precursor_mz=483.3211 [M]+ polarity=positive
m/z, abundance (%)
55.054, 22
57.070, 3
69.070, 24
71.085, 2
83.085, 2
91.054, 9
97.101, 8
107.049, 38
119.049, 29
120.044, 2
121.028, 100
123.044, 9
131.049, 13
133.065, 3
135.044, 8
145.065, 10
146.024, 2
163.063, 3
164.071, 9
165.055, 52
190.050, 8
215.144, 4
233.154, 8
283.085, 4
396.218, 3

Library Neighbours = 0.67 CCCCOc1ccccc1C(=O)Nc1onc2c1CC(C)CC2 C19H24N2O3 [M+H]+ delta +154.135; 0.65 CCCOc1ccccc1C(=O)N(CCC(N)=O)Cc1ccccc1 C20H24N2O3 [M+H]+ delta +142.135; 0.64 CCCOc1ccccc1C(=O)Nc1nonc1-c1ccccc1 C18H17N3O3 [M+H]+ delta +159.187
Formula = C29H43N2O4+
Fragments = 164.071 C9H10NO2+, 145.065 C10H9O+, 131.049 C9H7O+, 121.028 C7H5O2+, 119.049 C8H7O+, 107.049 C7H7O+, 69.070 C5H9+, 55.054 C4H7+
Class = Benzene and substituted derivatives / Anilides
Groups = ester; amide; quaternary ammonium; benzene ring; long alkyl chain
Smiles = CCCCCCCCOc1ccccc1C(=O)Nc1ccc(C(=O)OCC[N+](C)(CC)CC)cc1
Name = Otilonium
Instrument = Orbitrap ID-X
Collision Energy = NCE 60
